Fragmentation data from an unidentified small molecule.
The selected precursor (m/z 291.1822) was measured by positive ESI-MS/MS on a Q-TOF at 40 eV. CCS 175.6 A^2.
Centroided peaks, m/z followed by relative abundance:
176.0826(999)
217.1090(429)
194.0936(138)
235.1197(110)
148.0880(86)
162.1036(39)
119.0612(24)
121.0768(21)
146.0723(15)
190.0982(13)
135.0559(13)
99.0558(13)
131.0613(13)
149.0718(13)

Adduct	[M+H]+
Formula	C15H22N4O2
Groups	amide; lactam; aniline nitrogen; pyridine; piperazine
Smiles	CN(C(=O)c1cc(N2CCNC(=O)C2)ccn1)C(C)(C)C
